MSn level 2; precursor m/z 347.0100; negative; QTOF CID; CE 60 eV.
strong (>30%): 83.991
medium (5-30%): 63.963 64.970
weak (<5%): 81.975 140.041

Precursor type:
[M-H]-
What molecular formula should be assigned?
C13H14ClFN2O2S2
2D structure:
CCC(NS(=O)(=O)Cc1ccc(F)c(Cl)c1)c1nccs1
